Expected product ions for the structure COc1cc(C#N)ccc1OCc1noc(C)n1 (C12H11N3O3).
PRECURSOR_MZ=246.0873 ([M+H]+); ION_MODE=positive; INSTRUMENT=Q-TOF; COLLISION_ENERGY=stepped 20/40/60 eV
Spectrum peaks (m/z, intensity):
77.0390:6 = C6H5+
90.0337:16 = C6H4N+
117.0451:14
129.0446:8
131.0602:6
133.0630:6
134.0478:7
144.0550:34
145.0400:13
146.0228:8 = C8H4NO2+
148.0408:5 = C8H6NO2+
159.0550:10 = C9H7N2O+
161.0351:9
172.0510:27 = C9H6N3O+
173.0583:15
177.0676:6 = C9H9N2O2+
187.0499:37 = C10H7N2O2+
189.0529:10
204.0775:100 = C10H10N3O2+
246.0878:60 = C12H12N3O3+
